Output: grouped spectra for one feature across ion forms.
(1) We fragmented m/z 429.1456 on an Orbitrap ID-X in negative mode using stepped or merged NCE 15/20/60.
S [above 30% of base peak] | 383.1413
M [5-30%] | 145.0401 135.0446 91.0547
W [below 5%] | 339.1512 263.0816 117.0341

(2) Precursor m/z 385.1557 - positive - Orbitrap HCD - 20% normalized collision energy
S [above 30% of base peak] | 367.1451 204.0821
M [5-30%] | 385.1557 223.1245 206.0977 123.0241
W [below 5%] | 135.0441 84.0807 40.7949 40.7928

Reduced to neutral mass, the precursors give 384.1474 from 429.1456 as [M+HCOO]-, 384.1484 from 385.1557 as [M+H]+.
State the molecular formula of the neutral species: C21H21FN2O4
Fragment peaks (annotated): from the [M+HCOO]- precursor, 383.1413 C21H20FN2O4-; 135.0446 C8H7O2-; 117.0341 C8H5O-; 91.0547 C7H7-
SMILES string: O=C(Cc1cccc(C(=O)O)c1)NC1CCN(C(=O)c2ccccc2F)CC1
